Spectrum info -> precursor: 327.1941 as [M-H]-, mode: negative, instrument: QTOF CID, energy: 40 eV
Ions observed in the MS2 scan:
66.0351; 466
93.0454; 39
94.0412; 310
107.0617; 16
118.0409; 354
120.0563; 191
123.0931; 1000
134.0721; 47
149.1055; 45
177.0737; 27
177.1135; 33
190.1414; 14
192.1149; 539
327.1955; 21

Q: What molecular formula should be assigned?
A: C17H24N6O
Q: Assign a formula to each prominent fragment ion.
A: 192.1149 C10H14N3O-, 134.0721 C7H8N3-, 123.0931 C7H11N2-, 120.0563 C6H6N3-, 118.0409 C6H4N3-, 94.0412 C4H4N3-, 93.0454 C5H5N2-, 66.0351 C4H4N-
Q: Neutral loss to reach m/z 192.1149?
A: C7H9N3
Q: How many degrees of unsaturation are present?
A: 9
Q: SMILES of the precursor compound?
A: C1CCN(c2cccnn2)CCN1C(=O)c1cc(CC(C)C)n[nH]1
